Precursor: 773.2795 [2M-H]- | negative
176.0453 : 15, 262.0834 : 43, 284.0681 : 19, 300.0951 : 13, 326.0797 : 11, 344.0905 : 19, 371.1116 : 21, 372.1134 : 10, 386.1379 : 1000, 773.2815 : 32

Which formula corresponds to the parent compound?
C19H21N3O6
Note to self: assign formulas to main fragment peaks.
262.0834 C12H12N3O4-
Candidate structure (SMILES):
COc1cc(C2C(C(=O)OC(C)C)=C(C)Nc3[nH]c(=O)[nH]c(=O)c32)ccc1O
Instrument:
Bruker timsTOF Pro 2
Collision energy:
stepped 20/40/60 eV
CCS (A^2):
284.5
